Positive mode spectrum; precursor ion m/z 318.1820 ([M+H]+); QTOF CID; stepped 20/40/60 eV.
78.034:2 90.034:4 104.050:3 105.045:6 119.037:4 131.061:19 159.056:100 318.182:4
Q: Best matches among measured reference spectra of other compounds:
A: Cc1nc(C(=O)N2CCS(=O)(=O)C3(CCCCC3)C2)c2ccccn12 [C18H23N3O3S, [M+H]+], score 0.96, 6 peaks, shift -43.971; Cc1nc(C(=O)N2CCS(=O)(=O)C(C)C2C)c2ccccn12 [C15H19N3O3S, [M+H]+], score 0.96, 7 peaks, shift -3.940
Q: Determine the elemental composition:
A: C17H23N3O3
Q: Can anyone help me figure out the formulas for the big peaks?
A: 159.056 C9H7N2O+; 131.061 C8H7N2+
Q: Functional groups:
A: ester; amide; methoxy; pyridine; imidazole
Q: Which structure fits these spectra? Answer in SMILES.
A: COC(=O)CCN(CC(C)C)C(=O)c1nc(C)n2ccccc12
